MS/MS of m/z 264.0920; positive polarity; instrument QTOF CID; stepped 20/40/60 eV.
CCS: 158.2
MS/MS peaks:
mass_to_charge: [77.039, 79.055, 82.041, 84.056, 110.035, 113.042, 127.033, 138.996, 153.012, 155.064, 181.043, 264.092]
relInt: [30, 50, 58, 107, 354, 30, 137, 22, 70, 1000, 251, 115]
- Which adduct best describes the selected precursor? [M+H]+
- Elemental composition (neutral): C11H13N5OS
- Connectivity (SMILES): O=C(Nc1ccn[nH]1)Nc1nc2c(s1)CCCC2
